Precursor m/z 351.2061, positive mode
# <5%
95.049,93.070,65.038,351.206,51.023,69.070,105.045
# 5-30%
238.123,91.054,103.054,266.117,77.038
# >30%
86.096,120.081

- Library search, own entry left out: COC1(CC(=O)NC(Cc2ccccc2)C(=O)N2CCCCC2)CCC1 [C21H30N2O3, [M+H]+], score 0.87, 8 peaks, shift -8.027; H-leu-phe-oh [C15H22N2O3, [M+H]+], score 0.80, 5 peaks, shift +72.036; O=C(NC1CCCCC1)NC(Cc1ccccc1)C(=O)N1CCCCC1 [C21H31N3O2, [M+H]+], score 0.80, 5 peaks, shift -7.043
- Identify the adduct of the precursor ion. [M+H]+
- What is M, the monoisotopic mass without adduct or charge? 350.1994
- Neutral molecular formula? C22H26N2O2
- Which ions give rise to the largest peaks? 238.123 C16H16NO+, 120.081 C8H10N+, 103.054 C8H7+, 91.054 C7H7+, 86.096 C5H12N+
- What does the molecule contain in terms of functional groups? amide, benzene ring, piperidine
- Putative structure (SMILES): C(=O)(C(Cc1ccccc1)NC(=O)Cc1ccccc1)N1CCCCC1
- MS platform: Orbitrap ID-X, MSn scans merged into one pseudo-MS2
- Energy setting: stepped or merged NCE 15/20/40/60
